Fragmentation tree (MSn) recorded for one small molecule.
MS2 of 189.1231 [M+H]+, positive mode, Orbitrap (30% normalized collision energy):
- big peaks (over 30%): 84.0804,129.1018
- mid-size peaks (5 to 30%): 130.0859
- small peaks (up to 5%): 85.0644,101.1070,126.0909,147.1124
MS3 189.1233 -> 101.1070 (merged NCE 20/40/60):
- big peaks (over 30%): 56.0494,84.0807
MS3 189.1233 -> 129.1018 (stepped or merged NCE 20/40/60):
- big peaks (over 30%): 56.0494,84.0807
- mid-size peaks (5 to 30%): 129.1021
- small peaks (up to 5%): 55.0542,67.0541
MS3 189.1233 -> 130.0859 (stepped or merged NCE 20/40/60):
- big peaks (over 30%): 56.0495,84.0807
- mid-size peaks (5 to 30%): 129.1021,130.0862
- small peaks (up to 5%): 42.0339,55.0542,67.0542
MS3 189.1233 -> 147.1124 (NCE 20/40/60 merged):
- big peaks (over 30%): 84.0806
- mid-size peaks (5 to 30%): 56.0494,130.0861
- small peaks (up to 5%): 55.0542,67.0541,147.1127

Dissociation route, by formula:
C8H17N2O3+ -(C3H4O3)-> C5H13N2+
C8H17N2O3+ -(C2H4O2)-> C6H13N2O+
C8H17N2O3+ -(C2H5NO)-> C6H12NO2+
C8H17N2O3+ -(C2H2O)-> C6H15N2O2+
1. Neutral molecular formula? C8H16N2O3
2. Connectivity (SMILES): CC(=O)NC(CCCCN)C(=O)O
